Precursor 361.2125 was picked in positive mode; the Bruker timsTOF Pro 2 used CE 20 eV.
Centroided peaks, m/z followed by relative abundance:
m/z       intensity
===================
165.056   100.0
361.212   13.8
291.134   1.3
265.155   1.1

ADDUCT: [M+H]+
FORMULA: C20H28N2O4
SMILES: COc1ccc(C(=O)N2CCC(NC(=O)C(C)C3CC3)CC2)cc1OC
